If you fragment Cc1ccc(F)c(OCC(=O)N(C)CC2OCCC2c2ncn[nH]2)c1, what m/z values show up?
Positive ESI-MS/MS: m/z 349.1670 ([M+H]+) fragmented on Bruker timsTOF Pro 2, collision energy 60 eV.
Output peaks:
strong (>30%): 152.0826 137.0831 122.0725 110.0722 109.0457 108.0565 98.0611 96.0565
CCS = 180.7
